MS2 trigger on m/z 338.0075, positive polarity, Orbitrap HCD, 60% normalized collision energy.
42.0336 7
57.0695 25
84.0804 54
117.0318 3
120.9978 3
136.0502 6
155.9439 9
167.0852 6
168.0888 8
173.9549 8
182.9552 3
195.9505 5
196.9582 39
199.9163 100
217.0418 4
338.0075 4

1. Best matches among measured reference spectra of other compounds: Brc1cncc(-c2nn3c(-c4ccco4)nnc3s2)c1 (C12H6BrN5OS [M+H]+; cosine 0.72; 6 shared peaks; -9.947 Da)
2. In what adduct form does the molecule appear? [M+H]+
3. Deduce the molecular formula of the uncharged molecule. C12H12BrN5S
4. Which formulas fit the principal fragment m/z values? 217.0418 C9H7N5S+; 155.9439 C5H3BrN+; 57.0695 C4H9+
5. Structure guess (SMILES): CC(C)Cc1nnc2sc(-c3cncc(Br)c3)nn12
